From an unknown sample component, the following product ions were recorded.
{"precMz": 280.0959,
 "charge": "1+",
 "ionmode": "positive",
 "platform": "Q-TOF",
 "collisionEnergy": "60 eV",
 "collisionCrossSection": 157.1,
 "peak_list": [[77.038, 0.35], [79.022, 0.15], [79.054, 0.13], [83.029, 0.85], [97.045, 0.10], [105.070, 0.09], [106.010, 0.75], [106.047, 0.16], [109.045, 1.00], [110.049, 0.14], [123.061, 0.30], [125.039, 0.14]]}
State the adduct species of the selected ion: [M+H]+
Molecular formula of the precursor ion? C12H14F4NO2+
Interpreted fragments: 123.061 C8H8F+; 109.045 C7H6F+; 106.010 C3H2F2NO+; 83.029 C5H4F+; 77.038 C6H5+
What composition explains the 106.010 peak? C3H2F2NO+
Anyone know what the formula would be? C12H13F4NO2
Groups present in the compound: amide, benzene ring, trifluoromethyl, aryl fluoride
Resolved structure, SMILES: Cc1ccc(F)c(OC(C)C(=O)NCC(F)(F)F)c1
What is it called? 2-(2-fluoro-5-methylphenoxy)-N-(2,2,2-trifluoroethyl)propanamide
